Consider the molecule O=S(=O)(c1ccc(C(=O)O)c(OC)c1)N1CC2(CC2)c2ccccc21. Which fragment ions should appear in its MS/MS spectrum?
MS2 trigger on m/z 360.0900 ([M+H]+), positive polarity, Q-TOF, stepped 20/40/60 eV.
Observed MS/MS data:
strong [over 30%]: 134.0369 [C8H6O2+], 151.0401 [C8H7O3+], 278.1187, 342.0804 [C18H16NO4S+]. medium [5 to 30%]: 77.0393 [C6H5+], 117.0577 [C8H7N+], 117.0708 [C9H9+], 130.0668 [C9H8N+], 135.0443 [C8H7O2+], 144.0817 [C10H10N+], 145.0880, 191.0729, 199.0067 [C8H7O4S+], 204.0833.
